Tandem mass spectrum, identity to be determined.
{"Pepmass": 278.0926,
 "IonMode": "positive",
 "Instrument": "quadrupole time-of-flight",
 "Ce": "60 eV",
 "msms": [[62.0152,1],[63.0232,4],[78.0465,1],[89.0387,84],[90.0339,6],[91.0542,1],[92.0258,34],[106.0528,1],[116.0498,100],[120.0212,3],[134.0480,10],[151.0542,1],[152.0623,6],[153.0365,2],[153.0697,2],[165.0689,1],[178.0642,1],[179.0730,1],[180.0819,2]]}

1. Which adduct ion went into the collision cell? [M+H]+
2. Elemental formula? C16H11N3O2
3. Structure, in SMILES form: c1ccc(C#N)c(COc2ccc(-c3nnco3)cc2)c1
